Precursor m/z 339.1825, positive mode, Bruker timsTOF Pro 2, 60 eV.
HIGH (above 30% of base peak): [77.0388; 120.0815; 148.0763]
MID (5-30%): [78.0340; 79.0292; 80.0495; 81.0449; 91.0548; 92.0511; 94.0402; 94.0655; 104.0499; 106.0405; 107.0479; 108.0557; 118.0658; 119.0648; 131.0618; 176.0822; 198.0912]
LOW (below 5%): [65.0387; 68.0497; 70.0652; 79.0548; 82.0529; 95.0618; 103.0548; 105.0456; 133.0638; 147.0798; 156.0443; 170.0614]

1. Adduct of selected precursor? [M+H]+
2. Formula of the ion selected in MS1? C19H23N4O2+
3. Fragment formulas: 148.0763 C9H10NO+, 131.0618 C8H7N2+, 120.0815 C8H10N+, 104.0499 C7H6N+, 92.0511 C6H6N+, 91.0548 C7H7+, 78.0340 C5H4N+, 77.0388 C6H5+
4. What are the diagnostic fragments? 91.0548 = benzyl/tropylium, 77.0388 = phenyl
5. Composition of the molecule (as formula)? C19H22N4O2
6. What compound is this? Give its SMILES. N1(c2ccc(C(=O)N3CCC(C)c4cccc(O)c43)nn2)CCCC1
